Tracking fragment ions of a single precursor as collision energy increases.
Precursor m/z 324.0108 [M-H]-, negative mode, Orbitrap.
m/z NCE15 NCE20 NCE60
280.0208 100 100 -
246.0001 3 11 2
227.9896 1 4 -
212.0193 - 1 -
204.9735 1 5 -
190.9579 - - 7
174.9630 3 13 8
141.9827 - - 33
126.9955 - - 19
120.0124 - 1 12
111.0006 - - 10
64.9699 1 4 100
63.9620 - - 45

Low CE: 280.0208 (C10H12ClFNO3S-) most intense. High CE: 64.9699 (HO2S-) most intense.
Question: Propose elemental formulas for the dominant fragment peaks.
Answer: 280.0208 C10H12ClFNO3S-, 246.0001 C9H9ClNO3S-, 174.9630 C6H4ClO2S-, 141.9827 C6H3ClO2-, 126.9955 C6H4ClO-, 120.0124 C3H6NO2S-, 64.9699 HO2S-, 63.9620 O2S-
Question: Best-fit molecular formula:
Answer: C11H13ClFNO5S
Question: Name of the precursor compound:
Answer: 5-chloro-3-[(3-fluoropropyl)sulfamoyl]-2-methoxybenzoic acid
Question: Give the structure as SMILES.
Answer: COc1c(C(=O)O)cc(Cl)cc1S(=O)(=O)NCCCF
